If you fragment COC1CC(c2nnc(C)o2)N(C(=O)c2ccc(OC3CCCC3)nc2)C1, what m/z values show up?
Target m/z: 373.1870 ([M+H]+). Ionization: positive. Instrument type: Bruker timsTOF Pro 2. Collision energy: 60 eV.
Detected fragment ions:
# m/z;intensity
68.0503;100
85.0400;24
94.0293;274
100.0764;314
122.0243;999
